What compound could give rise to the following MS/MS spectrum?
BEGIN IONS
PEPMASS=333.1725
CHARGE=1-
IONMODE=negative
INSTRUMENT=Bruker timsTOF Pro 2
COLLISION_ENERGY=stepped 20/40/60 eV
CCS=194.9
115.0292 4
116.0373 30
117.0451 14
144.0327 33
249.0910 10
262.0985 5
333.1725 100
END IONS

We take [M-H]-, so the intact neutral weighs 333.1725 + 1.0073 = 334.1798 Da.
How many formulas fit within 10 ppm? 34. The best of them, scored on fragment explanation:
C20H22N4O +1.2 ppm, 100%
C19H27ClN2O -4.2 ppm, 100%
C13H19FN10 +5.9 ppm, 90%
Coverage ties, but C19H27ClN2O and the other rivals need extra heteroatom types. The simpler C20H22N4O is right (+1.2 ppm; RDBE 12).
Explained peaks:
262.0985 C16H12N3O-, loss of pyrrolidine (C4H9N)
249.0910 C15H11N3O-, loss of C5H10N
144.0327 C8H4N2O-, loss of C12H17N2
117.0451 C7H5N2-, loss of C13H16N2O
116.0373 C7H4N2-, loss of C13H17N2O
115.0292 C7H3N2-, loss of C13H18N2O
This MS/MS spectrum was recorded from O=C(NC(CN1CCCC1)c1ccccc1)c1c[nH]c2ncccc12, which has the formula C20H22N4O.
Isomeric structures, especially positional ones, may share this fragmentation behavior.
